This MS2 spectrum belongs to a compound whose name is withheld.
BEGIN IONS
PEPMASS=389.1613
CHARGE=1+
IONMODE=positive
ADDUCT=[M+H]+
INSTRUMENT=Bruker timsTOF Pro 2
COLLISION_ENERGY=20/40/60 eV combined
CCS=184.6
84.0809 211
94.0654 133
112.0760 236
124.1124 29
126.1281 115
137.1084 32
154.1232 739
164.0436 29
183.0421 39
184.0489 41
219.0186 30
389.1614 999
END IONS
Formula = C19H24ClF3N2O
Name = N-{1-[2-chloro-5-(trifluoromethyl)phenyl]cyclopropyl}-1-(propan-2-yl)piperidine-4-carboxamide
Smiles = CC(C)N1CCC(C(=O)NC2(c3cc(C(F)(F)F)ccc3Cl)CC2)CC1
